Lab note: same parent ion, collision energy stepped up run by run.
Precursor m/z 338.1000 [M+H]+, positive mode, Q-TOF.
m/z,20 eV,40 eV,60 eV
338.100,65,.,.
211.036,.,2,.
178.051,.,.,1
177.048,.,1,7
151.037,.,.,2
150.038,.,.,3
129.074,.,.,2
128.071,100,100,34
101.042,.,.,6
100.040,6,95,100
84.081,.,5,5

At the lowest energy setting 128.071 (C6H10NO2+) is the base peak; at the highest, 100.040 (C4H6NO2+) is.
Which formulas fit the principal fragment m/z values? 128.071 C6H10NO2+, 100.040 C4H6NO2+
Which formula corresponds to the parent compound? C15H19N3O2S2
Name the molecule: 3-[3-({2,5,6-trimethylthieno[2,3-d]pyrimidin-4-yl}sulfanyl)propyl]-1,3-oxazolidin-2-one
Predicted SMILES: Cc1nc(SCCCN2CCOC2=O)c2c(C)c(C)sc2n1
